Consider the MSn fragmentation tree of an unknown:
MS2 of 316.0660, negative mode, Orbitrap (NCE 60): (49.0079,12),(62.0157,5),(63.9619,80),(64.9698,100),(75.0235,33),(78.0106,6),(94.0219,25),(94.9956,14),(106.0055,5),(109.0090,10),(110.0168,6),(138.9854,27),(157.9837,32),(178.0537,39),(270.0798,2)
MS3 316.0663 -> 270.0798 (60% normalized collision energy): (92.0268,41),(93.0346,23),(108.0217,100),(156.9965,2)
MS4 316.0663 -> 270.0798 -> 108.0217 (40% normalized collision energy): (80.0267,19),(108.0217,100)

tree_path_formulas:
C13H15FNO5S- -(CH2S)-> C12H13FNO5-
Adduct: [M-H]-
Formula: C13H16FNO5S
Smiles: COC1CCN(S(=O)(=O)c2ccc(C(=O)O)cc2F)CC1
